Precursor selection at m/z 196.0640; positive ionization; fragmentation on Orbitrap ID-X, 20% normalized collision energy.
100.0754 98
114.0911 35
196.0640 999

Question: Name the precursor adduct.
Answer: [M+H]+
Question: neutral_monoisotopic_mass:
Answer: 195.0565
Question: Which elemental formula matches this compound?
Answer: C6H13NO4S
Question: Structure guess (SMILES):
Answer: O=S(=O)(O)CCN1CCOCC1
Question: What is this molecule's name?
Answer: MES
